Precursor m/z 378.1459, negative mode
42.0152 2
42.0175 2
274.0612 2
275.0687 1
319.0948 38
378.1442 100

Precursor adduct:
[M-H]-
Based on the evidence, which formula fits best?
C21H21N3O4
The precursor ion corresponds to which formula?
C21H20N3O4-
Translate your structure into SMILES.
C#Cc1cccc(Nc2ncnc3cc(OCCOC)c(OCCO)cc23)c1
Instrument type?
Orbitrap ID-X
Energy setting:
NCE 20
